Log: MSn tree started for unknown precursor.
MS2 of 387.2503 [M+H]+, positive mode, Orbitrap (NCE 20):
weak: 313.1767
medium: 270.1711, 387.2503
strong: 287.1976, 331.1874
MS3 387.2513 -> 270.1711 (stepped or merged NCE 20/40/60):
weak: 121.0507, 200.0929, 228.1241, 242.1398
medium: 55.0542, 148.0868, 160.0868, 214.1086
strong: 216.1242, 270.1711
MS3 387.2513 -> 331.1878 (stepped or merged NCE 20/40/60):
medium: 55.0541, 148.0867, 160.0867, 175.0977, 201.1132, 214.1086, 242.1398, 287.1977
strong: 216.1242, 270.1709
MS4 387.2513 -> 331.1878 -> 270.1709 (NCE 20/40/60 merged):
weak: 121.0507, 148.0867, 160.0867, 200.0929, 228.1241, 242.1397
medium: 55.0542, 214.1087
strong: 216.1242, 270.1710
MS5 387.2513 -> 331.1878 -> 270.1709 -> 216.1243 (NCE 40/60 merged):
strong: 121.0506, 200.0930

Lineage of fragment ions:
C20H31N6O2+ -(C5H11NO2)-> C15H20N5+
C20H31N6O2+ -(C4H8)-> C16H23N6O2+ -(CH3NO2)-> C15H20N5+ -(C4H6)-> C11H14N5+
formula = C20H30N6O2
smiles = Cc1nn(-c2nccnc2N2CCC(NC(=O)OC(C)(C)C)CC2)c(C)c1C
